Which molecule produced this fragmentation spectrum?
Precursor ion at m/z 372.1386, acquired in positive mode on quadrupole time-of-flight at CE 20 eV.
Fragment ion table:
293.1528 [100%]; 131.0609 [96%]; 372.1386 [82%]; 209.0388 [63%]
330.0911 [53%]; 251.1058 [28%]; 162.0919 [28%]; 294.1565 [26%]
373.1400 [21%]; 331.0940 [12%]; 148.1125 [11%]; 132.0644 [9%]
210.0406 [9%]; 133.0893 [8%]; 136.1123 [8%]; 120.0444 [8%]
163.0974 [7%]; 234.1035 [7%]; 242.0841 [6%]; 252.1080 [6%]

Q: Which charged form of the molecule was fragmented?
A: [M+H]+
Q: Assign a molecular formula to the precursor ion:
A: C19H22N3O3S+
Q: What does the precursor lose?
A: C3H6 (propene) to 330.0911
Q: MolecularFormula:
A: C19H21N3O3S
Q: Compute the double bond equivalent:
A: 11
Q: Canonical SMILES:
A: CC(C)N(C(=O)CN(c1cccc(C#N)c1)S(C)(=O)=O)c1ccccc1
